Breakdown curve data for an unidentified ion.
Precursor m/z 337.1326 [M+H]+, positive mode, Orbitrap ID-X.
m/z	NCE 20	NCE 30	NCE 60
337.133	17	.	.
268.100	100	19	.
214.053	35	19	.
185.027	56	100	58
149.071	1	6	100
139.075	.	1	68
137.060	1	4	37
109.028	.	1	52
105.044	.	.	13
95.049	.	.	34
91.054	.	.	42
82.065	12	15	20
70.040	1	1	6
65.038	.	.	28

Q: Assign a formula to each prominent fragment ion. 268.100 C13H18NO3S+; 214.053 C9H12NO3S+; 185.027 C8H9O3S+; 105.044 C6H5N2+; 95.049 C6H7O+; 91.054 C7H7+; 82.065 C5H8N+; 65.038 C5H5+. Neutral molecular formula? C15H20N4O3S. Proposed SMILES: CCOc1ccc(S(=O)(=O)N2CCC(n3ccnn3)CC2)cc1.
